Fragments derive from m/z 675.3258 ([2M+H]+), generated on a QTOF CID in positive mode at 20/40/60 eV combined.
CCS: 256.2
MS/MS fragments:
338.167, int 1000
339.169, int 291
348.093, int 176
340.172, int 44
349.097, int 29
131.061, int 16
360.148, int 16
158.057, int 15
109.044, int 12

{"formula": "C20H20FN3O", "groups": "amide; benzene ring; pyridine; aryl fluoride", "smiles": "O=C(Cc1c[nH]c2ncccc12)N(Cc1ccc(F)cc1)CC1CC1"}
